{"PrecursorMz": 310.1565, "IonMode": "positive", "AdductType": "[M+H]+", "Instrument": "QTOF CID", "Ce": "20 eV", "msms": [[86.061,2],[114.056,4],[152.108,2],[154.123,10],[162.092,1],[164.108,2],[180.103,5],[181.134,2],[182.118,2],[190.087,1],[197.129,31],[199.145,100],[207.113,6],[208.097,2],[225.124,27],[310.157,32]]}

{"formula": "C15H20FN3O3", "smiles": "NC(=O)C1CCC(C2CCN(C(=O)c3cc(F)c[nH]3)CC2)O1"}
